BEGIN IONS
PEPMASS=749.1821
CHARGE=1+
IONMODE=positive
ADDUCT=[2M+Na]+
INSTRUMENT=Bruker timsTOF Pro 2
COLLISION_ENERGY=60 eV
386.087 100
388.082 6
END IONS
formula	C15H17ClF3N3O2
